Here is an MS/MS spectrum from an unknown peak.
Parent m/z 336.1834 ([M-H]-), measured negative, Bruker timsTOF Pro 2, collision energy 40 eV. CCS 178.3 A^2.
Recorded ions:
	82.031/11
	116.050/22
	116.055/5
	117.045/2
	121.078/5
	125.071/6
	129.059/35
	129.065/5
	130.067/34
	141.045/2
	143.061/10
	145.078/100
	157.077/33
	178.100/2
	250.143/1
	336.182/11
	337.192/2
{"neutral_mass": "337.1903", "formula": "C19H23N5O", "rdbe": "11", "smiles": "CN1C(=O)CC(CNCc2cccc3cc[nH]c23)C1c1cnn(C)c1"}
